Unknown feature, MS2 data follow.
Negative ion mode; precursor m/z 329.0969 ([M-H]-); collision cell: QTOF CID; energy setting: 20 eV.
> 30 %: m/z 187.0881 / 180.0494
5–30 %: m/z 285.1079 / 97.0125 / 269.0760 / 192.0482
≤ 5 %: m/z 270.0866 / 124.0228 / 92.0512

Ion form [M-H]-; neutral M computed as 329.0969 + 1.0073 = 330.1042.
At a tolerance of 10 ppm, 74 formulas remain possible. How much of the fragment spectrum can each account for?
C8H20FN6O3PS +0.8 ppm, 100%
C17H18N2O3S +1.1 ppm, 100%
C14H19FN2O4S -2.4 ppm, 100%
C12H13F3N6O2 -3.1 ppm, 94%
C11H19N6O2PS +4.2 ppm, 100%
Coverage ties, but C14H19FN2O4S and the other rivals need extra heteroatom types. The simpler C17H18N2O3S is right (+1.1 ppm; RDBE 10).
Sub-formulas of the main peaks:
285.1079 C16H17N2OS-, loss of carbon dioxide (CO2)
270.0866 C15H14N2OS-, loss of C2H3O2
269.0760 C15H13N2OS-, loss of C2H4O2
192.0482 C10H10NOS-, loss of C7H7NO2
187.0881 C11H11N2O-, loss of C6H6O2S
180.0494 C9H10NOS-, loss of C8H7NO2
97.0125 C5H5S-, loss of C12H12N2O3
Annotation: CN(Cc1ccsc1C(=O)O)C1CCN(c2ccccc2)C1=O, C17H18N2O3S
